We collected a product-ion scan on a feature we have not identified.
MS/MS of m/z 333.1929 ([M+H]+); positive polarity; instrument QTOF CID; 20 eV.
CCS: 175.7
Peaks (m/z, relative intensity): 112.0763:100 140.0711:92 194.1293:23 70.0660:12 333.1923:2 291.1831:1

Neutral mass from [M+H]+: 333.1929 - 1.0073 = 332.1856 Da.
At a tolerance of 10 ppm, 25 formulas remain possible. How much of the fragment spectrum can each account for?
C10H24N10OS +0.3 ppm, 100%
C14H25FN4O4 -1.1 ppm, 100%
C17H24N4O3 +2.4 ppm, 100%
C15H29N2O4P -2.6 ppm, 100%
C16H29ClN2O3 -3.2 ppm, 100%
Rather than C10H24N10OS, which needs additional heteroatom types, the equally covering C17H24N4O3 is selected (+2.4 ppm, RDBE 8).
Consistent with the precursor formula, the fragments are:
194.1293 C10H16N3O+, loss of C7H9NO2
140.0711 C7H10NO2+, loss of C10H15N3O
112.0763 C6H10NO+, loss of C11H15N3O2
70.0660 C4H8N+, loss of C13H17N3O3; pyrrolinium (proline/pyrrolidine immonium)
Cleavage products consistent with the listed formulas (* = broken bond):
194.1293 *N1CCC(c2noc(C3CC3)n2)CC1
140.0711 *C(=O)C1CCCN1C(C)=O
112.0763 *C1CCCN1C(C)=O
70.0660 *C1CCCN1*
Match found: C17H24N4O3 / C1CC1c1nc(C2CCN(C(=O)C3CCCN3C(C)=O)CC2)no1
